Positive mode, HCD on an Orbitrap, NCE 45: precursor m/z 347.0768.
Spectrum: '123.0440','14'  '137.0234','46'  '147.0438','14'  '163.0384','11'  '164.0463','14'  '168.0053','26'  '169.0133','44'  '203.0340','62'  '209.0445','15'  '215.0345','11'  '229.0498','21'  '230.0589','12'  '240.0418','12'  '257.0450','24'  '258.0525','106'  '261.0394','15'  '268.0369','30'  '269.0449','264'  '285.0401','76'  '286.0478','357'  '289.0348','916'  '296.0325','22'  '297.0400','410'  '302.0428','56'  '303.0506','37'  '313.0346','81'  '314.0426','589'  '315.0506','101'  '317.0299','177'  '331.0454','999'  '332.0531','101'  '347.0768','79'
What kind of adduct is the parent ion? [M+H]+. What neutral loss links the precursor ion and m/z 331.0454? CH4. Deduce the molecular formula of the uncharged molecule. C17H14O8. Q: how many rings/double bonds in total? 11. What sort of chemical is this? Flavonoids / O-methylated flavonoids. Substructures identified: phenol; methoxy; benzene ring. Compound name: Axillarin. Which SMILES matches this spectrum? c1cc(-c2oc3cc(O)c(OC)c(O)c3c(=O)c2OC)cc(O)c1O.
